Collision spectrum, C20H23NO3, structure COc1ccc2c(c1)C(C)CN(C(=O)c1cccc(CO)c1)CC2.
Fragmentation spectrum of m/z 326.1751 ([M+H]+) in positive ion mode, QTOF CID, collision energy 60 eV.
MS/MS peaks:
{"mass_to_charge": [77.0390,79.0545,89.0388,91.0546,107.0498,135.0455,145.0658], "ab": [6,2,100,2,12,21,2]}
